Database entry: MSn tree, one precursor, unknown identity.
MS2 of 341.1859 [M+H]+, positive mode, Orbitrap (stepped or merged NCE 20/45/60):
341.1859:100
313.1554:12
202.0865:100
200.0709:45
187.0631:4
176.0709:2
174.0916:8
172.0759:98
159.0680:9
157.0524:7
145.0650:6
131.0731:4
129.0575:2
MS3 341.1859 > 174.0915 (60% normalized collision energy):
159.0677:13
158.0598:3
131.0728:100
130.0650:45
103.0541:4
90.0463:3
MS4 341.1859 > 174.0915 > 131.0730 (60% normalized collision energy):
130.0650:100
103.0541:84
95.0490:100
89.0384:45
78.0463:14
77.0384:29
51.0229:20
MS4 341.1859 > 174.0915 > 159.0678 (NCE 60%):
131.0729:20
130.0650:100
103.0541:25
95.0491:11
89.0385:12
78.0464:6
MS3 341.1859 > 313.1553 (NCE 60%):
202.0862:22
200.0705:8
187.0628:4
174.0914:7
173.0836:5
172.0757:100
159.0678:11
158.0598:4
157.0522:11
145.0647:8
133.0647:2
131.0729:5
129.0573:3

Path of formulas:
C20H25N2O3+ -(C9H13NO2)-> C11H12NO+ -(C2H3O)-> C9H9N+
C20H25N2O3+ -(C9H13NO2)-> C11H12NO+ -(CH3)-> C10H9NO+
C20H25N2O3+ -(C2H4)-> C18H21N2O3+
1. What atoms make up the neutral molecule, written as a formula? C20H24N2O3
2. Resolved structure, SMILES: COc1ccc2nc(C)c(C(=O)N3CCOCC4(CCC4)C3)cc2c1
